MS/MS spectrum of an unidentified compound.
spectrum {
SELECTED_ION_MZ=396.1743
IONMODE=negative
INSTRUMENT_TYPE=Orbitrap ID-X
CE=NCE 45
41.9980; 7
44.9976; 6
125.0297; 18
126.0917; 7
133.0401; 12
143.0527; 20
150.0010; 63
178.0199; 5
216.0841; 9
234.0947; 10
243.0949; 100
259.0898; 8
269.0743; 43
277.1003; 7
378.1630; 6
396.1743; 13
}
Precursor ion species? [M-H]-
Which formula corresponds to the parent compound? C22H27N3O2S
Structure, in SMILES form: NC(=O)c1c(NC(=O)C2CCCCC2)sc2c1CCN(Cc1ccccc1)C2
